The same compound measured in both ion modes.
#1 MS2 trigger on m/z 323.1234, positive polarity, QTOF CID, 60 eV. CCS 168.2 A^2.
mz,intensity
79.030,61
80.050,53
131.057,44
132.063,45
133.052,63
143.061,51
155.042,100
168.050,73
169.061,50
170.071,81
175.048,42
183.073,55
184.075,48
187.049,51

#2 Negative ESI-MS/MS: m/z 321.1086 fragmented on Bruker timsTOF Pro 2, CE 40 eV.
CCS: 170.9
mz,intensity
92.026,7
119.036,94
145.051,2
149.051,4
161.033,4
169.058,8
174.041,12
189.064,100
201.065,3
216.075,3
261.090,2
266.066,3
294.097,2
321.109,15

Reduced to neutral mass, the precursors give 322.1161 from 323.1234 as [M+H]+; 322.1159 from 321.1086 as [M-H]-.
{"formula": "C14H13F3N6", "fragments": "from the [M-H]- precursor, 189.064 C8H8F3N2-; 174.041 C7H5F3N2-; 169.058 C8H7F2N2-; 119.036 C5H3N4-; 92.026 C4H2N3-", "smiles": "N#Cc1nccnc1N1CCC(c2nc(C(F)(F)F)c[nH]2)CC1"}
